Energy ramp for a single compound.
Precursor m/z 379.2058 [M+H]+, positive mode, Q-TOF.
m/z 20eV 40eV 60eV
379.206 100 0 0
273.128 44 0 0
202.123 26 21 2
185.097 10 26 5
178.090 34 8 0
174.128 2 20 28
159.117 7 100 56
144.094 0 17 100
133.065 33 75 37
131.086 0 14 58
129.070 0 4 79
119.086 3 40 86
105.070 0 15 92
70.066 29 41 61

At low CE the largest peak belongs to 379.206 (C20H31N2O3S+); by high CE, 144.094 (C11H12+) is largest.
{"fragments": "202.123 C13H16NO+, 185.097 C13H13O+, 178.090 C7H16NO2S+, 174.128 C12H16N+, 159.117 C12H15+, 144.094 C11H12+, 131.086 C10H11+, 129.070 C10H9+", "formula": "C20H30N2O3S", "name": "2-(2,6-dimethylphenyl)-N-[(1-methanesulfonylcyclopentyl)methyl]pyrrolidine-1-carboxamide", "smiles": "Cc1cccc(C)c1C1CCCN1C(=O)NCC1(S(C)(=O)=O)CCCC1"}
